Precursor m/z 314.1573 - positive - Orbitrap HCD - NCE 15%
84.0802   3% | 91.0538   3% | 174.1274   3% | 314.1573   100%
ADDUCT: [M+H]+
NEUTRAL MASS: 313.1500
FORMULA: C19H23NOS
FRAGMENTS: 91.0538 C7H7+
DIAGNOSTIC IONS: 91.0538 = benzyl/tropylium, 84.0802 = tetrahydropyridinium (piperidine type)
SMILES: CSc1ccc(OC2CCN(Cc3ccccc3)CC2)cc1
